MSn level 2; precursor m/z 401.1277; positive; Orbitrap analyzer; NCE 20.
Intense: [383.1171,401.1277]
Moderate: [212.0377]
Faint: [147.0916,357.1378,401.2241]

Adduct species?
[M+H]+
What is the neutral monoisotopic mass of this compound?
400.1205
Formula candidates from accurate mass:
C19H20N4O4S (-0.3 ppm), C17H27Cl2FO5 (-3.8 ppm), C22H19F3N2S (-4.2 ppm), C17H25N2O5PS (-4.4 ppm), C12H24ClF3N2O7 (-5.0 ppm); 90 CHNOPSFCl formulas within 5 ppm
Identify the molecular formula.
C19H20N4O4S
Which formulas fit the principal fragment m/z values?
383.1171 C19H19N4O3S+; 212.0377 C9H10NO3S+
Which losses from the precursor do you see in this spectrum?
H2O (water) to 383.1171
Determine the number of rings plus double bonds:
12
Q: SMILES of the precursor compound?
N(C(=O)c1ccc(S(=O)(=O)N(C)C)cc1)c1c(C)nc2ccc(C)cn2c1=O
